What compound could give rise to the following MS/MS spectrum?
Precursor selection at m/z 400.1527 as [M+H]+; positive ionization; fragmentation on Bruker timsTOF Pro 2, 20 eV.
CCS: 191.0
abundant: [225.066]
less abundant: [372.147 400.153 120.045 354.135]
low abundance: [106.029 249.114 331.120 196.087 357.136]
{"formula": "C21H17N7O2", "smiles": "Cc1nnnn1-c1cccc(NC(=O)c2cccc(NC(=O)c3cccnc3)c2)c1"}
